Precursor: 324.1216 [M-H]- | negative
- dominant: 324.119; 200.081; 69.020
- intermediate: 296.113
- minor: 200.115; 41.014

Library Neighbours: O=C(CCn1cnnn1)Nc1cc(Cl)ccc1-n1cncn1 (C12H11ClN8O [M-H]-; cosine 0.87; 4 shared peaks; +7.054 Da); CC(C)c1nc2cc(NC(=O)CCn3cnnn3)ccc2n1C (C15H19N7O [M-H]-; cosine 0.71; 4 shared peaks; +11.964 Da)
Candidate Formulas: C17H18F3NO2 (-0.3 ppm), C15H15N7O2 (+0.5 ppm), C9H21Cl2N9 (-2.5 ppm), C13H20N5O3P (-4.6 ppm); 25 CHNOPSFCl formulas within 5 ppm
Formula: C15H15N7O2
Precursor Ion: C15H14N7O2-
Groups: amide, ketone, benzene ring, imidazole
Smiles: Cn1ccnc1C(=O)c1ccc(NC(=O)CCn2cnnn2)cc1
Instrument: Orbitrap ID-X
Collision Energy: NCE 15%
